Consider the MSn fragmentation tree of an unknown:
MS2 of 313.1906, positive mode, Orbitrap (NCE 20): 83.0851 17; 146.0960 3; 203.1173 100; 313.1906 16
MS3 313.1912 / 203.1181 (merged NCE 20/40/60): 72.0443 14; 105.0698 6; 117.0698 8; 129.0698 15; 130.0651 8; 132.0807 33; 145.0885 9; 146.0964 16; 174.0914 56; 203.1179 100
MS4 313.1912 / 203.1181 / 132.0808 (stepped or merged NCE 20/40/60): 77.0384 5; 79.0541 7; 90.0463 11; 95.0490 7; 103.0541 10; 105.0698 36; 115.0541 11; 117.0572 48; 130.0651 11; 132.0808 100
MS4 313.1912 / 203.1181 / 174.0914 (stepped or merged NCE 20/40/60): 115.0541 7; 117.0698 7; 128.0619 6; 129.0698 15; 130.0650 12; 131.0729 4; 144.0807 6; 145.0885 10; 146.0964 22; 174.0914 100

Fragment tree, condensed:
C19H25N2O2+, minus C7H10O gives C12H15N2O+, minus C3H5NO gives C9H10N+
C19H25N2O2+, minus C7H10O gives C12H15N2O+, minus CH3N gives C11H12NO+
Q: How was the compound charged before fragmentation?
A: [M+H]+
Q: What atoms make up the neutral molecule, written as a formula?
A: C19H24N2O2
Q: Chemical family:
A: Organoheterocyclic compounds / Tetrahydroisoquinolines
Q: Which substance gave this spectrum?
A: Praziquantel
Q: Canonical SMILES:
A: C1CCCCC1C(=O)N1CC(=O)N2CCc3ccccc3C2C1
